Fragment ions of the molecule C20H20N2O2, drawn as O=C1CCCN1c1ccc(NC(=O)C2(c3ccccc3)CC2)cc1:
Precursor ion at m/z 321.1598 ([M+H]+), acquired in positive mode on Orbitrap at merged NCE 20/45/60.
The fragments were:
tall (>30%):
117.0696, 321.1598
medium (5-30%):
69.0331, 91.0539, 115.0539, 175.0865, 225.1023, 243.1129, 292.1209, 293.1651
short (<5%):
107.0600, 121.0758, 132.0805, 176.0944, 215.1181, 263.1181
